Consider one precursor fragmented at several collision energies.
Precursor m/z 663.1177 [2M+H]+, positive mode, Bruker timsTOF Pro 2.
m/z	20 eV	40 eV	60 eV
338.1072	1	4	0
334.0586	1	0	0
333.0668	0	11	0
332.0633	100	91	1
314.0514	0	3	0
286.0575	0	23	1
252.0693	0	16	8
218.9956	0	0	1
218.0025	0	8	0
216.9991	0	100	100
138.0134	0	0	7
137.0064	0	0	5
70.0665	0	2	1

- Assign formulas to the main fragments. 286.0575 C12H16NO3S2+; 252.0693 C12H14NO3S+; 216.9991 C8H9O3S2+
- What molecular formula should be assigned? C13H17NO5S2
- Elucidated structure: O=S(C)(=O)Cc1cc(C(=O)N2CCCC2C(=O)O)sc1C
